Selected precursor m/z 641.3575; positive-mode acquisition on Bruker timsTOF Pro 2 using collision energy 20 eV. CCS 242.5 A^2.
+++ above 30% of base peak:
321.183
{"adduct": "[2M+H]+", "neutral_mass": "320.1749", "formula": "C18H20N6", "fragments": "321.183 C18H21N6+"}
